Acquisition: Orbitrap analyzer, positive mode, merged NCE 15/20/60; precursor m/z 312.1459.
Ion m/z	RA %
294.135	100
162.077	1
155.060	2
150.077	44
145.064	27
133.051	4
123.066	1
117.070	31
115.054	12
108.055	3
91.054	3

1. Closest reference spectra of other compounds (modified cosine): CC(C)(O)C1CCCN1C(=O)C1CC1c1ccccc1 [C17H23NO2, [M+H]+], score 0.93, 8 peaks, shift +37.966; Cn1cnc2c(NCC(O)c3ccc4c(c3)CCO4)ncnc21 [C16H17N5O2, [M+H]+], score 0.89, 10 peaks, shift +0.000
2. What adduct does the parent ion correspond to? [M+H]+
3. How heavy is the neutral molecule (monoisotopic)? 311.1382
4. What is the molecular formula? C16H17N5O2
5. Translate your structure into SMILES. Cn1cnc2c(NCC3(O)CCOc4ccccc43)ncnc21
